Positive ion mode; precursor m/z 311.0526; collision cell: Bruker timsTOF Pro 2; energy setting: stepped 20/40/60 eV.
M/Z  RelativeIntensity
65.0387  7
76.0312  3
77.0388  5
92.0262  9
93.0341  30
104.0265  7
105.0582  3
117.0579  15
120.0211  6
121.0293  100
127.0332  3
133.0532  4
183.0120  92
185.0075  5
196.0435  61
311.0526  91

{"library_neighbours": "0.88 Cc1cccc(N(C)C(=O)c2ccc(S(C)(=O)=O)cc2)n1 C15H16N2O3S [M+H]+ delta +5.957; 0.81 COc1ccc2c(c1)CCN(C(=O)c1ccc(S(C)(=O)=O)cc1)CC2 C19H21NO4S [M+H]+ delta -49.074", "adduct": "[M+H]+", "formula": "C13H14N2O3S2", "fragments": "196.0435 C9H10NO2S+; 183.0120 C8H7O3S+; 133.0532 C8H7NO+; 117.0579 C8H7N+; 105.0582 C7H7N+; 104.0265 C7H4O+; 77.0388 C6H5+; 76.0312 C6H4+", "smiles": "Cc1csc(N(C)C(=O)c2ccc(S(C)(=O)=O)cc2)n1", "name": "4-methanesulfonyl-N-methyl-N-(4-methyl-1,3-thiazol-2-yl)benzamide"}
